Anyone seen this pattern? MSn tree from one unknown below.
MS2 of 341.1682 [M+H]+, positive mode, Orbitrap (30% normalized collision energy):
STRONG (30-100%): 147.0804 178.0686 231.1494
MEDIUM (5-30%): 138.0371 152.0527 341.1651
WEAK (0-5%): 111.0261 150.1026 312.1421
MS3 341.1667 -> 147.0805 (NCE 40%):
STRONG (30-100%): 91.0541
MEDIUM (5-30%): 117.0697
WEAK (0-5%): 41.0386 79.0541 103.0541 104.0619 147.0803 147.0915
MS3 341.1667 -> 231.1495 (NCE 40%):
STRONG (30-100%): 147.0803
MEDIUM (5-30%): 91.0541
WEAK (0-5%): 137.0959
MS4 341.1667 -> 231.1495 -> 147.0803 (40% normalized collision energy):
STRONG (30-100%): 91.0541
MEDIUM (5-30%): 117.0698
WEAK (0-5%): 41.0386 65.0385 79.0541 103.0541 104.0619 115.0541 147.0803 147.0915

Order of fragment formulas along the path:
C20H25N2OS+ -(C10H14N2S)-> C10H11O+
C20H25N2OS+ -(C6H6S)-> C14H19N2O+ -(C4H8N2)-> C10H11O+
- Identify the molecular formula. C20H24N2OS
- Candidate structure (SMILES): C1C(N2CCc3sccc3C2)CN1C(=O)c1ccc(CCC)cc1
